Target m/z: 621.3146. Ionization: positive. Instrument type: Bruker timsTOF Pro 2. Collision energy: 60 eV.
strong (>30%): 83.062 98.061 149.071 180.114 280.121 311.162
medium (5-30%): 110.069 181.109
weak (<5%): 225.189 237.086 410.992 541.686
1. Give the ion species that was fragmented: [2M+H]+
2. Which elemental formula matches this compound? C16H18N6O
3. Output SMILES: N#Cc1ccc(NCC2CC(=O)N(C)C2c2nccn2C)cn1
